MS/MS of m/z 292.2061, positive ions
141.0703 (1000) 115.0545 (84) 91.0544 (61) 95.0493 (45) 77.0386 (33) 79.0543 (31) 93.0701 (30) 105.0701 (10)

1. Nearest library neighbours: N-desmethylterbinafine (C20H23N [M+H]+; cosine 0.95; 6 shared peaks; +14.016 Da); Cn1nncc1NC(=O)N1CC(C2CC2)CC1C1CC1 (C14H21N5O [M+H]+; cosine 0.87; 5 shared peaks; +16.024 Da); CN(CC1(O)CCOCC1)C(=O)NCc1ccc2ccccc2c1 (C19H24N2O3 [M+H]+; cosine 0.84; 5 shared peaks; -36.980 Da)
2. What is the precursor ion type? [M+H]+
3. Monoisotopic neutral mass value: 291.1987
4. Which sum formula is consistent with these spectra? C21H25N
5. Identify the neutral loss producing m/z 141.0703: C10H17N
6. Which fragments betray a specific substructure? 91.0544 = benzyl/tropylium, 77.0386 = phenyl
7. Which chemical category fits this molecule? Benzenoids > Naphthalenes
8. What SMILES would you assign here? CN(CC=CC#CC(C)(C)C)Cc1cccc2ccccc12
9. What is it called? terbinafine
10. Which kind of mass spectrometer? Orbitrap ID-X
11. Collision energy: NCE 60%
